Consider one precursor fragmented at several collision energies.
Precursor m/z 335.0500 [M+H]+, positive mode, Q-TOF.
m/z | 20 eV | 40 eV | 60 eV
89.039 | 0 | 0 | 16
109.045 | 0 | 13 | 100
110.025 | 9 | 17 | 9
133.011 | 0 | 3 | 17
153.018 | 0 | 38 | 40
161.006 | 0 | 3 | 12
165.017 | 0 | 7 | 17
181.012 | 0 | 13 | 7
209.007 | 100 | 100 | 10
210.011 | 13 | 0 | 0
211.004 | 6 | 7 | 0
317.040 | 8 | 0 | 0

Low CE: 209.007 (C10H6FO2S+) most intense. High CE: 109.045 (C7H6F+) most intense.
{"fragments": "209.007 C10H6FO2S+, 181.012 C9H6FOS+, 165.017 C9H6FS+, 133.011 C8H5S+, 109.045 C7H6F+", "formula": "C15H11FN2O4S", "smiles": "C(NC(=O)c1ncoc1C)c1c(C(=O)O)sc2cccc(F)c12"}
